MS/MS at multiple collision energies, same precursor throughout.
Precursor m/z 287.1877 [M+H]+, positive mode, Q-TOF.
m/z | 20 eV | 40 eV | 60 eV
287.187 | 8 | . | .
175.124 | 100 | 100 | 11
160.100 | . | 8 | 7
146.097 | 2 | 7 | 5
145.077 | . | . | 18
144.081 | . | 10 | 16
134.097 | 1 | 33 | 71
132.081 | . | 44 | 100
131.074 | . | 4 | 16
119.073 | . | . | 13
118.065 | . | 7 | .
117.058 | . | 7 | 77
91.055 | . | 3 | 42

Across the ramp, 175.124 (C11H15N2+) is the base peak at the low end and 132.081 (C9H10N+) at the high end.
1. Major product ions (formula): 175.124 C11H15N2+; 145.077 C9H9N2+; 144.081 C10H10N+; 134.097 C9H12N+; 132.081 C9H10N+; 131.074 C9H9N+; 119.073 C8H9N+; 117.058 C8H7N+
2. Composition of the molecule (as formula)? C16H22N4O
3. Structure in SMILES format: CC(C)c1nnc(CN2CCN(C)c3ccccc3C2)o1
4. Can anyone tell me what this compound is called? 1-methyl-4-{[5-(propan-2-yl)-1,3,4-oxadiazol-2-yl]methyl}-2,3,4,5-tetrahydro-1H-1,4-benzodiazepine
